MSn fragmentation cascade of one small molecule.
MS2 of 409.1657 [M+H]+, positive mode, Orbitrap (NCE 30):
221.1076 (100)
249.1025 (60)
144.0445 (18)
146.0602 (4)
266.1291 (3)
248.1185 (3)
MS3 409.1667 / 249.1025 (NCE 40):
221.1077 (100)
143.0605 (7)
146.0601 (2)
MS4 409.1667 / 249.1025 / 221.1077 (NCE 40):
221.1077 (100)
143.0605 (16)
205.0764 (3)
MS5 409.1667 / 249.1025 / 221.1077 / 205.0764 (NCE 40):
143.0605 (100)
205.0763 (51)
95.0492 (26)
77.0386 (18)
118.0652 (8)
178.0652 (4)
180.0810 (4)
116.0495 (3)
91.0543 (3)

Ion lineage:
C25H21N4O2+, minus C9H8N2O gives C16H13N2O+, minus CO gives C15H13N2+, minus CH4 gives C14H9N2+
Molecular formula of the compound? C25H20N4O2. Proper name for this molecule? Devazepide. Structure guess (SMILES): CN1C(=O)C(NC(=O)c2cc3ccccc3[nH]2)N=C(c2ccccc2)c2ccccc21.
